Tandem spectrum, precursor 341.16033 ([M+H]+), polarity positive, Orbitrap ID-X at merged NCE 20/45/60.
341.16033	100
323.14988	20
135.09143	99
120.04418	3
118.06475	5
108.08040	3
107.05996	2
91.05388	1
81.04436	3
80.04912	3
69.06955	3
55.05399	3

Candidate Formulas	C18H20N4O3 (-1.4 ppm), C10H22ClFN8O2 (-2.3 ppm), C13H20F4N4O2 (+2.4 ppm), C11H20N10OS (-3.4 ppm), C18H23ClF2N2 (+3.7 ppm); 27 CHNOPSFCl formulas within 5 ppm
Formula	C18H20N4O3
Precursor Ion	C18H21N4O3+
Fragments	323.14988 C18H19N4O2+; 108.08040 C7H10N+
Smiles	C1CCCN(c2cc(C(=O)Nc3ccc(C(=O)OC)cc3)ncn2)C1
